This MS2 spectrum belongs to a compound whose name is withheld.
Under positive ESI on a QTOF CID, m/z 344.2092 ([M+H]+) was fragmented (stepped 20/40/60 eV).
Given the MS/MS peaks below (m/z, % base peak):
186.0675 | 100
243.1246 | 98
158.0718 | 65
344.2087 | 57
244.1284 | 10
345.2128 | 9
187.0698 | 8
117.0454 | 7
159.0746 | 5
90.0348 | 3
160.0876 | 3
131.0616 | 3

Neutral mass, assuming [M+H]+: 344.2092 - 1.0073 = 343.2019 Da.
My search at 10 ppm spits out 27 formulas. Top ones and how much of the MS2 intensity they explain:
C10H27ClFN9O +2.4 ppm, 63%
C18H25N5O2 +3.2 ppm, 91%
C10H29N7O4S +5.1 ppm, 52%
C13H23F2N9 -7.4 ppm, 42%
C11H30FN7S2 +9.1 ppm, 63%
C18H25N5O2 (+3.2 ppm, RDBE 9) gives the best fit to the product ions.
Fragment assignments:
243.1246 C13H15N4O+, loss of C5H11NO
186.0675 C10H8N3O+, loss of C8H18N2O
160.0876 C9H10N3+, loss of C9H16N2O2
158.0718 C9H8N3+, loss of C9H18N2O2
90.0348 C6H4N+, loss of C12H22N4O2
Matched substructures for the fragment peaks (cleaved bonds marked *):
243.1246 *C(C)CNC(=O)c1cccc(-c2n[nH]c(C)n2)c1
186.0675 *C(=O)c1cccc(-c2n[nH]c(C)n2)c1
160.0876 *c1cccc(-c2n[nH]c(C)n2)c1
158.0718 *c1cccc(-c2n[nH]c(C)n2)c1
Assigned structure Cc1nc(-c2cccc(C(=O)NCC(C)N3CCOCC3C)c2)n[nH]1; molecular formula C18H25N5O2.
